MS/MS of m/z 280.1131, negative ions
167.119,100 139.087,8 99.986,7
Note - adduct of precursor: [M-H]-. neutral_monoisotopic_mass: 281.1198. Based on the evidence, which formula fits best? C13H19N3O2S. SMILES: C1CC(C(=O)NCc2csc(=O)[nH]2)CCN1C1CC1. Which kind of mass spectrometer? Bruker timsTOF Pro 2. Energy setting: 40 eV. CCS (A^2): 176.7.
